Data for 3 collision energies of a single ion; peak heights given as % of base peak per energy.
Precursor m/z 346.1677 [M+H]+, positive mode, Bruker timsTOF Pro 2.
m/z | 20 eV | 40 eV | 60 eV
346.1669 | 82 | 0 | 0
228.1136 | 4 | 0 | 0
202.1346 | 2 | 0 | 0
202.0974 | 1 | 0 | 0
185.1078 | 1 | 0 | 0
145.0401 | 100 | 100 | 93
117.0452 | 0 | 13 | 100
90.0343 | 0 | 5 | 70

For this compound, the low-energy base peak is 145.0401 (C8H5N2O+) and the high-energy base peak is 117.0452 (C7H5N2+).
Formula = C20H19N5O
Smiles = c1n[nH]c2c(C(=O)N3CCCN(c4ccccc4C#N)CC3)cccc12
